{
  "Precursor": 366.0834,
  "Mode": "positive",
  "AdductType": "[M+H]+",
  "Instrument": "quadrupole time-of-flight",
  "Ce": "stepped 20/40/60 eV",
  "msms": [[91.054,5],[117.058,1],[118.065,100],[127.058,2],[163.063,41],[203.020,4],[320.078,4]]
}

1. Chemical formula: C17H19NO4S2
2. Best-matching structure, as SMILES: CC(C)(C)c1ccc(S(=O)(=O)N2c3ccccc3CC2C(=O)O)s1
